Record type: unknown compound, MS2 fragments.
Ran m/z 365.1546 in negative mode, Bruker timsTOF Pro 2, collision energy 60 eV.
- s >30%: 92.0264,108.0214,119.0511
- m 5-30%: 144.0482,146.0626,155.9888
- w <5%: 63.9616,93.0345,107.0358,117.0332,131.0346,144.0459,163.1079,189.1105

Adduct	[M-H]-
Formula	C18H26N2O4S
Smiles	O=C(COc1ccc(S(=O)(=O)NC2CCCCC2)cc1)N1CCCC1
Name	N-cyclohexyl-4-[2-oxo-2-(pyrrolidin-1-yl)ethoxy]benzene-1-sulfonamide
